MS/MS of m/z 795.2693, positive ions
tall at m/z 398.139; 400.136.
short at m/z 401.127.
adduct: [2M+H]+
formula: C20H20ClN5O2
instrument: Bruker timsTOF Pro 2
collision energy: 20 eV
ccs: 279.7
